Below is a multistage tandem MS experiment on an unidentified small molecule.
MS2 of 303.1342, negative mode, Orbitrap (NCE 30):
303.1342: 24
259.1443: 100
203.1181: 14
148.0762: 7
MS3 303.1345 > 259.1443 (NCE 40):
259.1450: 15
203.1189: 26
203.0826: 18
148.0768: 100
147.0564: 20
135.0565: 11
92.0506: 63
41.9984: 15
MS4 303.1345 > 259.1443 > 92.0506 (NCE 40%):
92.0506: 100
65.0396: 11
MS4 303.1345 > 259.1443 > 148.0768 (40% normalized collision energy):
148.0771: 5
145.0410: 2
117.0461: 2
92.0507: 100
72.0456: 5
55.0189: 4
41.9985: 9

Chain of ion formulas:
C16H19N2O4- -(CO2)-> C15H19N2O2- -(C9H13NO2)-> C6H6N-
C16H19N2O4- -(CO2)-> C15H19N2O2- -(C6H9NO)-> C9H10NO-
adduct: [M-H]-
formula: C16H20N2O4
smiles: CCC(=O)Nc1cccc(C(=O)N2CCCC(C(=O)O)C2)c1
